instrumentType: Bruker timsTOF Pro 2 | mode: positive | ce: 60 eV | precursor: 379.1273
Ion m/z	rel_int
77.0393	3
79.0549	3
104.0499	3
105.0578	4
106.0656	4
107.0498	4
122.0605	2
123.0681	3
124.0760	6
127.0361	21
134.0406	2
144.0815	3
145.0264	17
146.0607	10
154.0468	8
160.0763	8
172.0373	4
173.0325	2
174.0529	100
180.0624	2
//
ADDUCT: [M+H]+
FORMULA: C19H17F3N2O3
SMILES: c1(C)ccc(NC(=O)C2CC(=O)N(c3cccc(C(F)(F)F)c3)C2)c(O)c1
